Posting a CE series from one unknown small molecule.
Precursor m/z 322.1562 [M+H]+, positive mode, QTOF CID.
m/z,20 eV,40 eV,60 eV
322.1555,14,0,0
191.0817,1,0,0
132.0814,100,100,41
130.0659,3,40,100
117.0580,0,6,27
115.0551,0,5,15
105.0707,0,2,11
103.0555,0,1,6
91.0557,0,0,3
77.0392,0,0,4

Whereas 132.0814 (C9H10N+) is the most intense fragment under gentle conditions, 130.0659 (C9H8N+) prevails under harsh ones.
- Main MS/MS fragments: 132.0814 C9H10N+, 130.0659 C9H8N+, 117.0580 C8H7N+, 115.0551 C9H7+, 105.0707 C8H9+
- Give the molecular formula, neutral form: C19H19N3O2
- Elucidated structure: O=C1CCc2ccc(NC(=O)C3Cc4ccccc4CN3)cc2N1
- Give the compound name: N-(2-oxo-1,2,3,4-tetrahydroquinolin-7-yl)-1,2,3,4-tetrahydroisoquinoline-3-carboxamide
